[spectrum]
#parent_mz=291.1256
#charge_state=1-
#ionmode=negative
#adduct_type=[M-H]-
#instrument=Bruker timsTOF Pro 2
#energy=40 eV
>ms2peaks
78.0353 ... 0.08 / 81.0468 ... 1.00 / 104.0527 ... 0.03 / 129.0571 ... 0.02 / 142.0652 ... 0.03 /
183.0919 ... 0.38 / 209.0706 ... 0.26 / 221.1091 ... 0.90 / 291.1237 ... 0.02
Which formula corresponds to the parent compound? C17H16N4O
Canonical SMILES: Cc1c[nH]nc1C(=O)Nc1ccc(Cc2ccncc2)cc1
